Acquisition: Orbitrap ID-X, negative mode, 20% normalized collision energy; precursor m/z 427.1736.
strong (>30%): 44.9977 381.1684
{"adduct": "[M+HCOO]-", "candidate_formulas": "C19H22N6O3 (+0.2 ppm), C16H31FN2O3S2 (-1.6 ppm), C11H26N8O5S (+1.9 ppm), C17H27N4O4P (-4.2 ppm), C16H28F2N2O4S (+4.2 ppm); 41 CHNOPSFCl formulas within 5 ppm", "formula": "C19H22N6O3", "precursor_ion": "C20H23N6O5-", "fragments": "381.1684 C19H21N6O3-", "groups": "amide, pyridine, pyrrolidine, imidazole, pyrimidine", "smiles": "Cn1c(N2CCC(NC(=O)Cc3cn4ccccc4n3)C2)cc(=O)n(C)c1=O"}
